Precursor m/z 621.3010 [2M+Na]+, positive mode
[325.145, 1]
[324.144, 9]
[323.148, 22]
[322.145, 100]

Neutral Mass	299.1555
Formula	C15H25NO3S
Fragments	322.145 C15H25NNaO3S+
Instrument	Bruker timsTOF Pro 2
Collision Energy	60 eV
Ccs	252.4
